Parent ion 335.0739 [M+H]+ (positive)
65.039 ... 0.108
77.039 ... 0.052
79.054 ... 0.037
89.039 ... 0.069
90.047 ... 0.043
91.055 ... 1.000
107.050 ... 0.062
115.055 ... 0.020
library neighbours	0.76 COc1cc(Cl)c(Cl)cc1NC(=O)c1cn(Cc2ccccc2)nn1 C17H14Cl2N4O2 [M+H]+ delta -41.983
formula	C12H18N2O5S2
fragments	91.055 C7H7+, 90.047 C7H6+, 89.039 C7H5+, 79.054 C6H7+, 77.039 C6H5+
diagnostic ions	91.055 = benzyl/tropylium; 77.039 = phenyl
smiles	CC(C(N)=O)S(=O)(=O)Cc1cccc(S(=O)(=O)N(C)C)c1
instrument	Bruker timsTOF Pro 2
collision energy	60 eV
ccs	164.4
